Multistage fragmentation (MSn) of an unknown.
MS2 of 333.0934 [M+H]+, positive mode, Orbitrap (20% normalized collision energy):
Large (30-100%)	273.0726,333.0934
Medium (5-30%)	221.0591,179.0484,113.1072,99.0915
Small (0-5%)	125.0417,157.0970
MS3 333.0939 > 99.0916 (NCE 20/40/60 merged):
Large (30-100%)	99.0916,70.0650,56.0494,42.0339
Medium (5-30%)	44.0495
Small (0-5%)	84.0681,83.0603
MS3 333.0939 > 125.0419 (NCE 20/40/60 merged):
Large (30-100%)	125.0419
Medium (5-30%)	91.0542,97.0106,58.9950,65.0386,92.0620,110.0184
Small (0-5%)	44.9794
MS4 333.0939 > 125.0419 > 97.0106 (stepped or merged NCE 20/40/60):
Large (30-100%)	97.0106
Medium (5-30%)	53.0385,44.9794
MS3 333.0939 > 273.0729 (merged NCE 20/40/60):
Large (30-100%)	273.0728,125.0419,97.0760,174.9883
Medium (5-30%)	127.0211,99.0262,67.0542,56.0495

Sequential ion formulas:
C13H21N2O4S2+ -(C8H10O4S2)-> C5H11N2+
C13H21N2O4S2+ -(C2H4O2)-> C11H17N2O2S2+
{"formula": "C13H20N2O4S2", "smiles": "Cc1cc(C)c(S(=O)(=O)N2CCN(CCC(=O)O)CC2)s1"}
